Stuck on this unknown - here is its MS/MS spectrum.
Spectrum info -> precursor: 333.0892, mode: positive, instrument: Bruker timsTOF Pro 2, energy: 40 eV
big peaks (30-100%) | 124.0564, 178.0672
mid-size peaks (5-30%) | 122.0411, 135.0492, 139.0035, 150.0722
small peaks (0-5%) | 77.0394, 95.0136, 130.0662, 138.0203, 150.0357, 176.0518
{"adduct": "[M+H]+", "formula": "C16H13FN2O5", "smiles": "O=C(O)c1ccc(C(=O)NC2CCN(c3ccccc3F)C2=O)o1", "name": "5-{[1-(2-fluorophenyl)-2-oxopyrrolidin-3-yl]carbamoyl}furan-2-carboxylic acid"}
